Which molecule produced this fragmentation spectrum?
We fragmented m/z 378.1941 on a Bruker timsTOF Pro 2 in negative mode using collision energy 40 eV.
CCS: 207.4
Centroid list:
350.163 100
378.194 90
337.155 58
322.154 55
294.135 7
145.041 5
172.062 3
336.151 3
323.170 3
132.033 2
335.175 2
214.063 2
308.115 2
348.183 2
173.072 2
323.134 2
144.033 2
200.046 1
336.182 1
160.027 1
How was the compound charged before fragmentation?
[M-H]-
Provide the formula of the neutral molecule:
C21H25N5O2
Deduced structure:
CCn1nccc1C1CCN(C(=O)c2ccc3c(c2)[nH]c(=O)n3C2CC2)CC1
